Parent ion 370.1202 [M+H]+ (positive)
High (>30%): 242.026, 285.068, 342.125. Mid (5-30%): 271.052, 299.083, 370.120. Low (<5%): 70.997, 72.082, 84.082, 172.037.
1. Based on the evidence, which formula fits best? C17H18F3N3OS
2. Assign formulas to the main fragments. 342.125 C16H19F3N3S+; 299.083 C14H14F3N2S+; 285.068 C13H12F3N2S+; 271.052 C12H10F3N2S+; 242.026 C11H7F3NS+; 84.082 C5H10N+
3. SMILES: CC1C(=O)NCCCN1Cc1csc(-c2ccc(C(F)(F)F)cc2)n1
4. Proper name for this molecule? 3-methyl-4-({2-[4-(trifluoromethyl)phenyl]-1,3-thiazol-4-yl}methyl)-1,4-diazepan-2-one
5. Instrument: Bruker timsTOF Pro 2
6. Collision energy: 20/40/60 eV combined
7. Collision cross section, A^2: 184.2
